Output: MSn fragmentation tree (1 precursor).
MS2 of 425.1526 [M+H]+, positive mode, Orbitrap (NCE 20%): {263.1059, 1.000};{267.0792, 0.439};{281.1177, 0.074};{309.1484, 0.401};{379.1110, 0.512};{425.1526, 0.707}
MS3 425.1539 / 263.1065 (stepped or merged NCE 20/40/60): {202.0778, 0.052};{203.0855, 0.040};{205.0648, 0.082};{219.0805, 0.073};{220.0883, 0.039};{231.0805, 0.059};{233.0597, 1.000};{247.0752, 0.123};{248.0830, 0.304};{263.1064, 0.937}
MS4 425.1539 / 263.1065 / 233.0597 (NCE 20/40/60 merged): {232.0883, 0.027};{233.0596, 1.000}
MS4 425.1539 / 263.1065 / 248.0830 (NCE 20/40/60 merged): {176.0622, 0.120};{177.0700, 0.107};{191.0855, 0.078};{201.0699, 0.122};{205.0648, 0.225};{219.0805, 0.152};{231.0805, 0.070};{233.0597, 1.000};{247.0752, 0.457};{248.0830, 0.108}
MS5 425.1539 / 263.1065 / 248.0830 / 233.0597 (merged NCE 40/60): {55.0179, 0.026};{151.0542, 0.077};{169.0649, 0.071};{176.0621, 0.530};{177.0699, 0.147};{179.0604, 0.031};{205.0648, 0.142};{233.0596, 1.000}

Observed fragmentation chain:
C23H25N2O4S+, minus C5H10N2O2S gives C18H15O2+, minus C2H6 gives C16H9O2+
C23H25N2O4S+, minus C5H10N2O2S gives C18H15O2+, minus CH3 gives C17H12O2+, minus CH3 gives C16H9O2+
So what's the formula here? C23H24N2O4S
Q: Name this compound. ETHYL 5-(2-METHOXYNAPHTHALEN-1-YL)-3-OXO-7-PROPYL-2H,3H,5H-[1,3]THIAZOLO[3,2-A]PYRIMIDINE-6-CARBOXYLATE
Identify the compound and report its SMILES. CCCC1=C(C(=O)OCC)C(c2c(OC)ccc3ccccc23)N2C(=O)CSC2=N1
